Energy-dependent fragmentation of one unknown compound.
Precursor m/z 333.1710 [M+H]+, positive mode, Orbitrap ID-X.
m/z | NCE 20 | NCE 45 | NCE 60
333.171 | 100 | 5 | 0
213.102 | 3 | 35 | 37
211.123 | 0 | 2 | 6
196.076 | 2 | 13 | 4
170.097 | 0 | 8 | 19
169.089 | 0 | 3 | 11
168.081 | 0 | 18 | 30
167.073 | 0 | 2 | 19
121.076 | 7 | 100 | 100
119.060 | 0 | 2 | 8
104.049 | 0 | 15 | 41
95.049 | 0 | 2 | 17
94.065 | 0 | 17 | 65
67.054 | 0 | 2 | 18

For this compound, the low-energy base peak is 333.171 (C20H21N4O+) and the high-energy base peak is 121.076 (C7H9N2+).
Formula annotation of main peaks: 213.102 C13H13N2O+, 196.076 C13H10NO+, 170.097 C12H12N+, 169.089 C12H11N+, 168.081 C12H10N+, 167.073 C12H9N+, 121.076 C7H9N2+, 104.049 C7H6N+. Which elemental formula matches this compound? C20H20N4O. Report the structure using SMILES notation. O=C(NC1CCc2nc[nH]c2C1)c1cc(C2CC2)nc2ccccc12.
